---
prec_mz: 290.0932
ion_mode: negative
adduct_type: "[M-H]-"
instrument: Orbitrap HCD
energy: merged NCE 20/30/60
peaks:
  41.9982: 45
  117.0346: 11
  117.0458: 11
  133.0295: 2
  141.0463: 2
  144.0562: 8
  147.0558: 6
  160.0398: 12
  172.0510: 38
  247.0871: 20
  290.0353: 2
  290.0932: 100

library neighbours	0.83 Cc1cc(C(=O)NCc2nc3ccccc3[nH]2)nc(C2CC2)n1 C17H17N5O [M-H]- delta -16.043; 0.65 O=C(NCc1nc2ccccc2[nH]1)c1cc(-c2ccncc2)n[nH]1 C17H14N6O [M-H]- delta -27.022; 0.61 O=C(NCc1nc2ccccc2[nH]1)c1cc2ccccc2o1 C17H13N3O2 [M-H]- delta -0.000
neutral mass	291.1008
formula	C17H13N3O2
diagnostic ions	41.9982 = cyanate
rdbe	13
smiles	O=C(NCc1nc2ccccc2[nH]1)c1coc2ccccc12
